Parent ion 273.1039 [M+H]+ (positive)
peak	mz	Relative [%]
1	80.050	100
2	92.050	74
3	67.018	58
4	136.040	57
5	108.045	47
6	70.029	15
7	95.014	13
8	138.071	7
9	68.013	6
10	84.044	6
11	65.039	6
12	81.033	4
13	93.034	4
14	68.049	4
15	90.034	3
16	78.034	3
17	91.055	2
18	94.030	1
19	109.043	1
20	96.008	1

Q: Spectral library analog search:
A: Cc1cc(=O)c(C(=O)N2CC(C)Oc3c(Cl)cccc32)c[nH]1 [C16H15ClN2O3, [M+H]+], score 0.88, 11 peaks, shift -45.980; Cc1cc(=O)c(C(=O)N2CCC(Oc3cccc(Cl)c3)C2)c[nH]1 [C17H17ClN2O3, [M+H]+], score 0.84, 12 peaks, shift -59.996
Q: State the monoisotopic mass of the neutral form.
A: 272.0961
Q: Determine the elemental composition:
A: C15H13FN2O2
Q: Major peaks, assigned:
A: 136.040 C7H6NO2+; 92.050 C6H6N+; 80.050 C5H6N+
Q: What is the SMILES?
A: Cc1cc(=O)c(C(=O)N2CCc3ccc(F)cc32)c[nH]1
Q: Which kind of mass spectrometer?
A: Bruker timsTOF Pro 2
Q: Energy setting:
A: 60 eV
Q: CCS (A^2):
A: 159.7
